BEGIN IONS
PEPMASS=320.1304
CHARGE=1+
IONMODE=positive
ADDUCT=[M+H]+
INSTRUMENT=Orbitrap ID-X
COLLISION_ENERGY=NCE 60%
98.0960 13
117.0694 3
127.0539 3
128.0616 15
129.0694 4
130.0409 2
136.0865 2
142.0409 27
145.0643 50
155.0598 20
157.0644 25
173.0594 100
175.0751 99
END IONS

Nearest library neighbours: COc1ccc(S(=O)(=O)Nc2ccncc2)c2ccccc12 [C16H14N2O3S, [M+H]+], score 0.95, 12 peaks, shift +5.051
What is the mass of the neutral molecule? 319.1242
Which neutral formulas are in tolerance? C10H15F6N5 (-0.1 ppm), C11H22N5O2PS (-0.2 ppm), C17H21NO3S (-3.4 ppm), C8H23FN5O3PS (-3.8 ppm); 22 CHNOPSFCl formulas within 5 ppm
Deduce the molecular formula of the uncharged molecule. C17H21NO3S
Molecular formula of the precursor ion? C17H22NO3S+
Which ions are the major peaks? 157.0644 C11H9O+; 145.0643 C10H9O+; 142.0409 C10H6O+; 129.0694 C10H9+; 128.0616 C10H8+; 98.0960 C6H12N+
Which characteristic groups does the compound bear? methoxy, sulfonamide, benzene ring, piperidine
Predicted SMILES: COc1ccc(S(=O)(=O)N2CCCC(C)C2)c2ccccc12
